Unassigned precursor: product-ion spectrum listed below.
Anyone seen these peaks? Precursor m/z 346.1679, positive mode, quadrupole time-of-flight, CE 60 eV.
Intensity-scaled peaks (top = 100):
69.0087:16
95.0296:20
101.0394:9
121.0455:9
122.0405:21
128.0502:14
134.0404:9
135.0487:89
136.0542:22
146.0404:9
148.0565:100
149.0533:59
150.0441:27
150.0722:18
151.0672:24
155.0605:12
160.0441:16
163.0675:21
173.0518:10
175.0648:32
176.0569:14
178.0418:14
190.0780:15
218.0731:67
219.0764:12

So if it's [M+H]+, the molecule itself is 346.1679 - 1.0073 = 345.1606 Da.
Tolerance 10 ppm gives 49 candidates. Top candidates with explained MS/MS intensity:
C17H20FN5O2 +1.5 ppm, 78%
C14H21F2N5O3 -1.8 ppm, 75%
C12H23N7O3S +6.7 ppm, 78%
While C17H20FN5O2 and C12H23N7O3S explain an equal share of the peaks, the assignment goes to C17H20FN5O2 (+1.5 ppm, RDBE 10).
Identify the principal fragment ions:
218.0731 C11H9FN3O+, loss of C6H12N2O
190.0780 C10H9FN3+, loss of C7H12N2O2
176.0569 C7H6N5O+, loss of C10H15FO
163.0675 C9H8FN2+, loss of C8H13N3O2
160.0441 C9H5FN2+, loss of C8H16N3O2
95.0296 C6H4F+, loss of C11H17N5O2
69.0087 C2HN2O+, loss of C15H20FN3O
These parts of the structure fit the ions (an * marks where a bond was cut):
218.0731 *C(=O)Nc1cc(C)n(-c2cccc(F)c2)n1
190.0780 *Nc1cc(C)n(-c2cccc(F)c2)n1
163.0675 *c1cc(*)n(-c2cccc(F)c2)n1
160.0441 *c1cc(*)n(-c2cccc(F)c2)n1
Conclusion: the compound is N(CC(=O)NCC1CC1)C(=O)Nc1cc(C)n(-c2cccc(F)c2)n1, formula C17H20FN5O2.
